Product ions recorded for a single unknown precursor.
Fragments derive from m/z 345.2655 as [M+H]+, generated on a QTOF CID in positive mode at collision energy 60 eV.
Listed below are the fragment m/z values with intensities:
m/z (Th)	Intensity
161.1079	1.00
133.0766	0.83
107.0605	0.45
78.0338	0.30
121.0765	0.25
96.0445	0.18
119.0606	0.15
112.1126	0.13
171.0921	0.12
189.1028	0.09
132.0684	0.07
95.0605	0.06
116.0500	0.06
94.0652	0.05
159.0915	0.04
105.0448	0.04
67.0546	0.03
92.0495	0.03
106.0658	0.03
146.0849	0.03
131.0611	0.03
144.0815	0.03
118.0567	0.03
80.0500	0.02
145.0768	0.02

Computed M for [M+H]+: 345.2655 - 1.0073 = 344.2582
With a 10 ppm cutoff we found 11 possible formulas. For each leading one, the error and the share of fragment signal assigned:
C17H33FN4O2 -1.5 ppm, 11%
C20H32N4O +1.8 ppm, 99%
C13H29FN10 +6.3 ppm, 38%
C17H36N4OS -8.0 ppm, 12%
Scoring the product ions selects C20H32N4O (mass error +1.8 ppm, RDBE 7).
Going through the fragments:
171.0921 C11H11N2+, loss of C9H22N2O
161.1079 C10H13N2+, loss of C10H20N2O
133.0766 C8H9N2+, loss of C12H24N2O
121.0765 C7H9N2+, loss of C13H24N2O
119.0606 C7H7N2+, loss of C13H26N2O
112.1126 C7H14N+, loss of C13H19N3O
107.0605 C6H7N2+, loss of C14H26N2O
96.0445 C5H6NO+, loss of C15H27N3
78.0338 C5H4N+, loss of C15H29N3O
Compound: CN(C)CCC1CCN(C(=O)C2CCCN(c3ccccn3)C2)CC1; Formula: C20H32N4O
